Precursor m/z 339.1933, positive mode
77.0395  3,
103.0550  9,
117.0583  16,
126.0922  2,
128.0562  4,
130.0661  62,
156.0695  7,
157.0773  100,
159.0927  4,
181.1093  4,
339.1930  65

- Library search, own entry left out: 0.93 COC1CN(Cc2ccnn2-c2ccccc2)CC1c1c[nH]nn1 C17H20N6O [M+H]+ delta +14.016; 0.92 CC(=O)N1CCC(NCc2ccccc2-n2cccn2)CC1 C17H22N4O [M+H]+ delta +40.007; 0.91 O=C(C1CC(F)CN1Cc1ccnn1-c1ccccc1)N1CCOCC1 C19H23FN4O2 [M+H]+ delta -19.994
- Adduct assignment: [M+H]+
- Formula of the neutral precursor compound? C18H22N6O
- Deduce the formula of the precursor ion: C18H23N6O+
- Can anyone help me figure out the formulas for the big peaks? 181.1093 C8H13N4O+, 159.0927 C10H11N2+, 157.0773 C10H9N2+, 156.0695 C10H8N2+
- Enter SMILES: COC1CN(Cc2ccnn2-c2ccccc2)CC1c1cn(C)nn1
- Identity: 4-[(3S,4S)-4-methoxy-1-[(1-phenyl-1H-pyrazol-5-yl)methyl]pyrrolidin-3-yl]-1-methyl-1H-1,2,3-triazole
- Which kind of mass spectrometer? Bruker timsTOF Pro 2
- Energy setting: 20/40/60 eV combined
- CCS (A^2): 177.4
